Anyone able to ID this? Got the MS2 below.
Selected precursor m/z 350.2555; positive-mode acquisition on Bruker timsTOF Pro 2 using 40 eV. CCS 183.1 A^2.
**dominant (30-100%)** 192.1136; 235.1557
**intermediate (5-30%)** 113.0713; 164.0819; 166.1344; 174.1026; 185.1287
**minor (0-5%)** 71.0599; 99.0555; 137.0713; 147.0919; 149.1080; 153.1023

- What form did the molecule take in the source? [M+H]+
- Composition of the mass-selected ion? C18H32N5O2+
- What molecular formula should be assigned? C18H31N5O2
- Functional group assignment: tertiary amine, urea, piperidine, morpholine, imidazole
- Proposed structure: Cn1cncc1C1CCN(C(=O)NCCN2CCOCC2(C)C)CC1
